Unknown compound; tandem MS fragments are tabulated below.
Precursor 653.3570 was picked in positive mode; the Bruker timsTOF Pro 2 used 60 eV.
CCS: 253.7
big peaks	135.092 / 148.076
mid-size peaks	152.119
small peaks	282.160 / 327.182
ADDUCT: [2M+H]+
NEUTRAL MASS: 326.1743
PRECURSOR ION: C36H45N8O4+
FRAGMENTS: 282.160 C17H20N3O+, 152.119 C8H14N3+, 148.076 C9H10NO+, 135.092 C8H11N2+
FORMULA: C18H22N4O2
RDBE: 10
GROUPS: amide, secondary amine, benzene ring, pyrazole
SMILES: Cn1nc(CNC(=O)C2NCCOc3ccccc32)cc1C1CC1
